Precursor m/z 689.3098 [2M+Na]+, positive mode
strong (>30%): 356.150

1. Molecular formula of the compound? C16H20FN5O2
2. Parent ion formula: C32H40F2N10NaO4+
3. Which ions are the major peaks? 356.150 C16H20FN5NaO2+
4. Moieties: amide; pyridine; pyrrolidine
5. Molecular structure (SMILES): Cc1ccc(CC(=O)NCC2CC(F)CN2c2nnc(C)o2)cn1
6. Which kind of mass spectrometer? Bruker timsTOF Pro 2
7. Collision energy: 60 eV
8. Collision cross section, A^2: 249.2
